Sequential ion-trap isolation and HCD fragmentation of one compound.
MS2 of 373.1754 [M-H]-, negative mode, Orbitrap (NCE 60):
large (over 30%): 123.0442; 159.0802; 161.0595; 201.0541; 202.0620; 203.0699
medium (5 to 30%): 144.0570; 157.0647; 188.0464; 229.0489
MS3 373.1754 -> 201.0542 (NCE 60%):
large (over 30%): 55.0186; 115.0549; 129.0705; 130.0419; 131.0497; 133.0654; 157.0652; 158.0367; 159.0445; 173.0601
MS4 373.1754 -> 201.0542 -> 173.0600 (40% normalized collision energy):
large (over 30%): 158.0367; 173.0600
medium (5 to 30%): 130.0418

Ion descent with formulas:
C20H25N2O5- -(C8H16N2O2)-> C12H9O3- -(CO)-> C11H9O2-
Formula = C20H26N2O5
Smiles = Cc1c(CC(=O)NCCCN2CCOCC2)c(=O)oc2c(C)c(O)ccc12
Name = 2-(7-hydroxy-4,8-dimethyl-2-oxo-2H-chromen-3-yl)-N-[3-(4-morpholinyl)propyl]acetamide
